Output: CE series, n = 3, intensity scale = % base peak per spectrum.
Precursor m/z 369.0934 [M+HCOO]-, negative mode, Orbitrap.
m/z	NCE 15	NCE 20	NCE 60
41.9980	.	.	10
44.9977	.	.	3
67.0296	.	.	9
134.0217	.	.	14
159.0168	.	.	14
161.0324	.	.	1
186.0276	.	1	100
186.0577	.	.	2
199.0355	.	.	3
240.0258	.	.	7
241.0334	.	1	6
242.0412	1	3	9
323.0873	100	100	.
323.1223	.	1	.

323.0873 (C13H10F3N6O-) dominates at low energy and 186.0276 (C7H3F3N3-) at high energy.
Product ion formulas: 323.0873 C13H10F3N6O-; 186.0276 C7H3F3N3-. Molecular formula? C13H11F3N6O. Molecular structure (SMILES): O=C(Cn1ccnc1)NCc1nnc2cc(C(F)(F)F)ccn12.
